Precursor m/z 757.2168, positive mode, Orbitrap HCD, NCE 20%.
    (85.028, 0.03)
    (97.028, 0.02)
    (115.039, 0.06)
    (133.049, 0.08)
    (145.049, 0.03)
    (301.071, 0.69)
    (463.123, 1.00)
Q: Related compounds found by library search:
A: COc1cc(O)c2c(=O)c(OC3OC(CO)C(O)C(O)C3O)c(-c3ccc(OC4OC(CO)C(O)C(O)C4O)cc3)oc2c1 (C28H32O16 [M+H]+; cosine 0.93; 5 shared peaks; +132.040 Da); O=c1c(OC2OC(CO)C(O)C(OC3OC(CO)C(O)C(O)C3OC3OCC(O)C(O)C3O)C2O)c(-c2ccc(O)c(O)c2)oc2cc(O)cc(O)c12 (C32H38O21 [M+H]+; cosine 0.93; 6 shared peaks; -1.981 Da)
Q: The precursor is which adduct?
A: [M+H]+
Q: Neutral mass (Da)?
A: 756.2113
Q: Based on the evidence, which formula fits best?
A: C33H40O20
Q: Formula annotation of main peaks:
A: 463.123 C22H23O11+, 301.071 C16H13O6+, 133.049 C5H9O4+
Q: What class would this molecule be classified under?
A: Phenylpropanoids and polyketides / Flavonoids
Q: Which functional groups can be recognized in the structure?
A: phenol, alcohol, methoxy, glycoside, benzene ring
Q: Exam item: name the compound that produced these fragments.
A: Complanatoside b
Q: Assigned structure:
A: COc1cc(O)c2c(=O)c(OC3OC(CO)C(O)C(O)C3OC3OCC(O)(CO)C3O)c(-c3ccc(OC4OC(CO)C(O)C(O)C4O)cc3)oc2c1
